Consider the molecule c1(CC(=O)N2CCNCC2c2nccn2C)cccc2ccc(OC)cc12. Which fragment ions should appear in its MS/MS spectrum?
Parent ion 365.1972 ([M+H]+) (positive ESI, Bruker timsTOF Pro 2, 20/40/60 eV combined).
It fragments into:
365.197 100
171.081 52
83.060 49
97.076 27
283.144 19
167.129 8
128.062 7
85.076 7
71.060 7
124.087 5
156.057 4
242.118 4
150.103 4
347.186 2
109.076 2
107.061 2
